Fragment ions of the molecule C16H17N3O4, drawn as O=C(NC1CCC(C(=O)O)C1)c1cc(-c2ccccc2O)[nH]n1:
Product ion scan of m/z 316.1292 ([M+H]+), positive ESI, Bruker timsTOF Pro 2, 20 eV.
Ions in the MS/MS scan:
S [> 30 %]: [187.0514 298.1198 316.1298]
M [5–30 %]: [205.0617]
W [≤ 5 %]: [186.0674]
